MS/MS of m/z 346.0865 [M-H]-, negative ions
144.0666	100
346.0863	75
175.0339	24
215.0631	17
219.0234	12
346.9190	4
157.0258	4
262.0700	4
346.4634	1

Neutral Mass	347.0940
Formula	C16H17N3O4S
Precursor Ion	C16H16N3O4S-
Groups	carboxylic acid; amide; pyridine; morpholine; thiazole
Smiles	O=C(O)CC1CN(C(=O)Cc2csc(-c3cccnc3)n2)CCO1
Instrument	Bruker timsTOF Pro 2
Collision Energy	20 eV
Ccs	191.2
